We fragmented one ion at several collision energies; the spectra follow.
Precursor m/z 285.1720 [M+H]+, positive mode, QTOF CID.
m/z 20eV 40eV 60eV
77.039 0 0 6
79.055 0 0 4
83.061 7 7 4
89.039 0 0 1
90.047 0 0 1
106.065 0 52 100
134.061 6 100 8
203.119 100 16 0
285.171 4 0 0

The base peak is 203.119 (C12H15N2O+) when the collision energy is low and 106.065 (C7H8N+) when it is high.
What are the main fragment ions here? 203.119 C12H15N2O+; 134.061 C8H8NO+; 106.065 C7H8N+
Elemental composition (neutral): C16H20N4O
Annotated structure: Cn1ccnc1C1CCCN1Cc1ccc(C(N)=O)cc1
